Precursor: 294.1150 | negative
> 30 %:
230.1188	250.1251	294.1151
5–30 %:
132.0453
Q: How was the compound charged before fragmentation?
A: [M-H]-
Q: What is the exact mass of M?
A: 295.1220
Q: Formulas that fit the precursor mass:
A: C15H18FNO4 (+1.0 ppm), C12H23Cl2N3O (+1.6 ppm), C10H22ClN5OS (-3.7 ppm); 27 CHNOPSFCl formulas within 10 ppm
Q: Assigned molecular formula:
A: C15H18FNO4
Q: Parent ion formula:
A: C15H17FNO4-
Q: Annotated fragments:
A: 250.1251 C14H17FNO2-, 230.1188 C14H16NO2-, 132.0453 C8H6NO-
Q: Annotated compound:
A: 3-fluoro-4-[3-(5-methyloxolan-2-yl)propanamido]benzoic acid
Q: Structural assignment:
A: CC1CCC(CCC(=O)Nc2ccc(C(=O)O)cc2F)O1
Q: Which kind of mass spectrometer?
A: Bruker timsTOF Pro 2
Q: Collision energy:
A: 20 eV
Q: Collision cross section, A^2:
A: 176.1
